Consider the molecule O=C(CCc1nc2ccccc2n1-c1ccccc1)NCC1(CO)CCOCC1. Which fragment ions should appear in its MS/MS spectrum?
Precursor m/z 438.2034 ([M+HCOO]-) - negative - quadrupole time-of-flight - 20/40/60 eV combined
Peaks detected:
large, >30%: 221.1083 [C15H13N2-], 392.1975 [C23H26N3O3-] | medium, 5-30%: 130.0530, 219.0920 [C15H11N2-], 247.0878 [C16H11N2O-] | small, <5%: 438.2042
CCS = 206.8
